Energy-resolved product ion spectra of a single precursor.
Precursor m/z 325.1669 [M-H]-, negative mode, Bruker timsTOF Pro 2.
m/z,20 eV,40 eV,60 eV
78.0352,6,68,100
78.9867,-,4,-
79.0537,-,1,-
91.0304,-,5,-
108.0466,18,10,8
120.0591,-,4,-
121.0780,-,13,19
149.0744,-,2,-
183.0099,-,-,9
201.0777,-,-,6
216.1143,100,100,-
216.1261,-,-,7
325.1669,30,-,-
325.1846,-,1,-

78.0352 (C5H4N-) becomes the base peak at high energy, while 216.1143 (C12H14N3O-) holds that role at low energy.
Exercise: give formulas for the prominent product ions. 216.1143 C12H14N3O-, 121.0780 C7H9N2-, 108.0466 C6H6NO-, 78.0352 C5H4N-
Chemical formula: C18H22N4O2
Annotation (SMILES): O=C(c1[nH]nc2c1CCCC2)N1CCC(OCc2ccncc2)C1
